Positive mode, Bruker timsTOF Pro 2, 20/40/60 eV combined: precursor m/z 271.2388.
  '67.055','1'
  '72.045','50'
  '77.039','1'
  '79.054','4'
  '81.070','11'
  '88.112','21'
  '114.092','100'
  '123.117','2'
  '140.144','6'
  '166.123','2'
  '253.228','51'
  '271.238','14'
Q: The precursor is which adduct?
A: [M+H]+
Q: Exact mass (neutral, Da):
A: 270.2307
Q: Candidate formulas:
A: C15H30N2O2 (+2.9 ppm)
Q: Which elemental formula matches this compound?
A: C15H30N2O2
Q: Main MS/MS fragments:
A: 253.228 C15H29N2O+, 114.092 C6H12NO+, 88.112 C5H14N+, 81.070 C6H9+, 72.045 C3H6NO+
Q: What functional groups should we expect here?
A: alcohol, urea
Q: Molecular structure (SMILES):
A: O=C(NCCCC1CCCCC1O)N(CC)C(C)C
Q: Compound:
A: 3-ethyl-1-[3-(2-hydroxycyclohexyl)propyl]-3-(propan-2-yl)urea
